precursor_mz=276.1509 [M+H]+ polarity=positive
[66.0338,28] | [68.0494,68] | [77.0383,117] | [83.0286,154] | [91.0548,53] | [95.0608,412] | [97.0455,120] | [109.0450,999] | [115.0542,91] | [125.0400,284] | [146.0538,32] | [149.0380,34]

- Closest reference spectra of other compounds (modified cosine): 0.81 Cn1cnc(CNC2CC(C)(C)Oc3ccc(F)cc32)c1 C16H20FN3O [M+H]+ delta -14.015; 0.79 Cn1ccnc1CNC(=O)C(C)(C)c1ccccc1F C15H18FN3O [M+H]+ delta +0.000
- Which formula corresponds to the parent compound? C15H18FN3O
- Which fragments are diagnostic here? 109.0450 = fluorobenzyl; 91.0548 = benzyl/tropylium; 77.0383 = phenyl
- Give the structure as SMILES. Cc1n[nH]cc1CNC1CCCOc2ccc(F)cc21
- MS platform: Bruker timsTOF Pro 2
- CE: 60 eV
- Collision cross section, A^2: 164.1
